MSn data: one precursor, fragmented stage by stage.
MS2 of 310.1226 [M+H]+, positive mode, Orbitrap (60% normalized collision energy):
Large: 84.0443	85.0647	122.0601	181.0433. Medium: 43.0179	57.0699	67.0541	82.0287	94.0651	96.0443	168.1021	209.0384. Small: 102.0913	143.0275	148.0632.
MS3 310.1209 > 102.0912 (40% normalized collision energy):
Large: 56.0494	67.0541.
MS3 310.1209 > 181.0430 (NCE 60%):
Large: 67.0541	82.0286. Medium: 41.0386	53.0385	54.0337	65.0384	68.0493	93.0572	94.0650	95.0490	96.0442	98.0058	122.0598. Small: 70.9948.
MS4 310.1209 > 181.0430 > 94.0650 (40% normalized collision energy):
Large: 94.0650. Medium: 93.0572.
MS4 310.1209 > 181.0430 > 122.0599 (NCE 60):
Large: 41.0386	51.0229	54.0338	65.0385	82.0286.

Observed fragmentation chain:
C14H20N3O3S+ -(C9H8N2O2S)-> C5H12NO+
C14H20N3O3S+ -(C6H11NO2)-> C8H9N2OS+ -(C2HNOS)-> C6H8N+
C14H20N3O3S+ -(C6H11NO2)-> C8H9N2OS+ -(CHNS)-> C7H8NO+
FORMULA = C14H19N3O3S
SMILES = Cc1cnc2n(c1=O)C(CC(=O)NCC1CCCO1)CS2
